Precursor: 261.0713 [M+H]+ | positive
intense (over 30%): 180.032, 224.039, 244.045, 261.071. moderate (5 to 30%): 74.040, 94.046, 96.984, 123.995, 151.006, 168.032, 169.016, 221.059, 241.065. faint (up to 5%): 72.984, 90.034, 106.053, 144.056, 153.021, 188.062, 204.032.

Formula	C10H11ClF2N4
Fragments	244.045 C10H9ClF2N3+; 224.039 C10H8ClFN3+; 180.032 C8H7ClN3+
Smiles	Cc1nc(NCC(F)(F)CN)c(Cl)cc1C#N
Instrument	Orbitrap ID-X, MSn scans merged into one pseudo-MS2
Collision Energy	NCE 20/30/40/60 merged
